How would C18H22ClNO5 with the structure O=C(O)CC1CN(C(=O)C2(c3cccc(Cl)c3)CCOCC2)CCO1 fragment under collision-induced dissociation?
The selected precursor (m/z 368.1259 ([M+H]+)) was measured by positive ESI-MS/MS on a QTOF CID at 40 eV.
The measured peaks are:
HIGH (over 30%): 165.0474 [C10H10Cl+] / 125.0159 [C7H6Cl+] / 177.0472 [C11H10Cl+] / 151.0312 [C9H8Cl+] / 195.0578 [C11H12ClO+] / 139.0312 [C8H8Cl+]
MID (5 to 30%): 142.0787 [C11H10+] / 130.0780 [C10H10+] / 129.0704 [C10H9+] / 141.0705 [C11H9+] / 137.0159 [C8H6Cl+] / 167.0635 [C10H12Cl+] / 83.0496 [C5H7O+] / 128.0715 [C6H10NO2+]
LOW (up to 5%): 138.9949 / 146.0814 [C6H12NO3+] / 167.0270 [C9H8ClO+] / 115.0542 [C9H7+]
Ion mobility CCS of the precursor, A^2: 179.5
